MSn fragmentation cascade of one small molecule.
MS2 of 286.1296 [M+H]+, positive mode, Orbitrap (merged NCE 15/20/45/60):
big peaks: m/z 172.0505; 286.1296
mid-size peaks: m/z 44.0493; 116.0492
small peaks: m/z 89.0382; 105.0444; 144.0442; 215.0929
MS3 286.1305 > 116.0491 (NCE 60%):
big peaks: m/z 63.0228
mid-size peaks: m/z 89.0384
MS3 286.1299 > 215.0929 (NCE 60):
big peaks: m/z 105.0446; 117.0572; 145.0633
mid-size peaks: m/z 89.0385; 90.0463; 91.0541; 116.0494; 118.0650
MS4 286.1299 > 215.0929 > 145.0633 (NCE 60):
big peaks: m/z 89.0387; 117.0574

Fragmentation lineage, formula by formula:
C14H16N5O2+ -(C3H5NO)-> C11H11N4O+ -(C3H4NO)-> C8H7N3+
Question: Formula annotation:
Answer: C14H15N5O2
Question: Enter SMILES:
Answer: O=C1CN(C(=O)c2cn[nH]c2-c2ccncc2)CCCN1
